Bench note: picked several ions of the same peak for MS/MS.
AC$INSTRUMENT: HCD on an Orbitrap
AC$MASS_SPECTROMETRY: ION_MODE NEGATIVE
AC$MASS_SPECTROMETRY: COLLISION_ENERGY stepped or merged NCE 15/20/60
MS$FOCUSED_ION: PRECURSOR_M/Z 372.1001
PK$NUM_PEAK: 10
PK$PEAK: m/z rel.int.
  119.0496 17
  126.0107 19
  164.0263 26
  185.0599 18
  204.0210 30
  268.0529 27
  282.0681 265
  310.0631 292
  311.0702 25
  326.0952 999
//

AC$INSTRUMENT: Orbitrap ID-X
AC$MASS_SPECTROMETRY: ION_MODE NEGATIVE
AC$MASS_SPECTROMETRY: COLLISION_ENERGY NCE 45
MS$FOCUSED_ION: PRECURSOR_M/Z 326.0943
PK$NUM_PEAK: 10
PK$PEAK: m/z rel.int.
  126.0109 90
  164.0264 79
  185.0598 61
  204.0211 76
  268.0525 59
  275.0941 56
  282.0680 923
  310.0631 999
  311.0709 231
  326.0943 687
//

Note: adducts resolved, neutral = 327.1019 from 372.1001 as [M+HCOO]-; 327.1016 from 326.0943 as [M-H]-.
Proposed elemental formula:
C19H18ClNO2
Label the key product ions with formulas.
from the [M+HCOO]- precursor, 326.0952 C19H17ClNO2-, 310.0631 C18H13ClNO2-, 282.0681 C17H13ClNO-
Structure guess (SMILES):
COc1ccc(C2CC(=O)C=C(Nc3ccc(Cl)cc3)C2)cc1
